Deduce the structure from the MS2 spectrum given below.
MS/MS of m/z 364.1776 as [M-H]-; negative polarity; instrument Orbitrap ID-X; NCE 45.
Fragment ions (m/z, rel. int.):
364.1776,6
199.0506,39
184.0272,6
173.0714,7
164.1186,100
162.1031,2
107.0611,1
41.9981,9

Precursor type [M-H]-; M(neutral) = 364.1776 + 1.0073 = 365.1849 Da.
5 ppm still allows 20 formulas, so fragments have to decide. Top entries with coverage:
C20H23N5O2 -0.8 ppm, 100%
C15H24ClN9 +1.5 ppm, 94%
C12H25ClFN9O -1.6 ppm, 96%
C17H24FN5O3 -3.9 ppm, 100%
Rather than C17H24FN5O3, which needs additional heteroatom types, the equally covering C20H23N5O2 is selected (-0.8 ppm, RDBE 12).
What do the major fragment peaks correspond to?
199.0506 C11H7N2O2-, loss of C9H15N3
173.0714 C10H9N2O-, loss of C10H13N3O
164.1186 C9H14N3-, loss of C11H8N2O2
41.9981 CNO-, loss of C19H22N4O; cyanate
The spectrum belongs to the C20H23N5O2 compound c12cc(NC(=O)N3CCC(c4cn[nH]c4C)CC3)ccc1ccc(=O)n2C.
